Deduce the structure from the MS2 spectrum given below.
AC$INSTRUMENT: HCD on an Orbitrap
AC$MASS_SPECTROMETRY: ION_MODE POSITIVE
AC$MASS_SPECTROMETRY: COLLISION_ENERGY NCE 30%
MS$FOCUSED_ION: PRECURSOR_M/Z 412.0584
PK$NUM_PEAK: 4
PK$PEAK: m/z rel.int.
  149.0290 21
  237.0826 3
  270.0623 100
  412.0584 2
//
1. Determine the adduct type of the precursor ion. [M+H]+
2. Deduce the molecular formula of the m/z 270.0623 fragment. C15H11FN2S+
3. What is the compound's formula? C20H14FN3O2S2
4. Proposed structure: O=S(=O)(Nc1ccccc1-c1csc(-c2ccccc2F)n1)c1cccnc1
